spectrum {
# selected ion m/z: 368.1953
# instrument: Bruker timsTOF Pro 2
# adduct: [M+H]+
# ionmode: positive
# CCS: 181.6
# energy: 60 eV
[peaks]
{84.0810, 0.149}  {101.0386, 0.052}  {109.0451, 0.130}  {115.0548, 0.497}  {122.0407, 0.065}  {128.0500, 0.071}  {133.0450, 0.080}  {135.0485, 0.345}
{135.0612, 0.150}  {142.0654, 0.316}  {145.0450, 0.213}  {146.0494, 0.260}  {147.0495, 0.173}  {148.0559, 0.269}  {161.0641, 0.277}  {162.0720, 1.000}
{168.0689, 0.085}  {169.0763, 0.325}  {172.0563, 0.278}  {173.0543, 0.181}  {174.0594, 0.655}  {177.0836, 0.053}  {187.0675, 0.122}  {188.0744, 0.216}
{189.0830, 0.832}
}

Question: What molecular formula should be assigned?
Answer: C19H24F3N3O
Question: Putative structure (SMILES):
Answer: CC1(C)Cc2c(cnn2-c2ccccc2F)CN(CCOCC(F)F)C1
